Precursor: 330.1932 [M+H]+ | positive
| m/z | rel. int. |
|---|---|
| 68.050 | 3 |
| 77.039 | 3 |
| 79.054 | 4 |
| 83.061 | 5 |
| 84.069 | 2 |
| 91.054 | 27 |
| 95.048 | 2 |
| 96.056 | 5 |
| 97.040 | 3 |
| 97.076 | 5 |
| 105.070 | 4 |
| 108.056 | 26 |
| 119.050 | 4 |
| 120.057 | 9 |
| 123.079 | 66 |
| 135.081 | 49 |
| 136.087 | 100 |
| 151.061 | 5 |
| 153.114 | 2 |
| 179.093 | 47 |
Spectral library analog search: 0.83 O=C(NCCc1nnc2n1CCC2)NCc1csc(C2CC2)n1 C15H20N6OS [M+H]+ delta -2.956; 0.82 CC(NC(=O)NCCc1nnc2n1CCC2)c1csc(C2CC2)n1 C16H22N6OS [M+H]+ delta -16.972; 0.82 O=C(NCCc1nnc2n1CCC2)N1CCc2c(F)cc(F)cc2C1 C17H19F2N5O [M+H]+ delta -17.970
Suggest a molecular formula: C17H23N5O2
Fragment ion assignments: 179.093 C8H11N4O+; 151.061 C6H7N4O+; 136.087 C7H10N3+; 135.081 C9H11O+; 123.079 C8H11O+; 120.057 C6H6N3+; 108.056 C5H6N3+; 91.054 C7H7+
Which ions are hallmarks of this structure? 91.054 = benzyl/tropylium
SMILES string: COc1ccc(CNC(=O)NCCc2nnc3n2CCC3)cc1C
Name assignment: 1-[(4-methoxy-3-methylphenyl)methyl]-3-(2-{5H,6H,7H-pyrrolo[2,1-c][1,2,4]triazol-3-yl}ethyl)urea
Which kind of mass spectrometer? Bruker timsTOF Pro 2
Collision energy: 60 eV
Collision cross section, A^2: 183.8
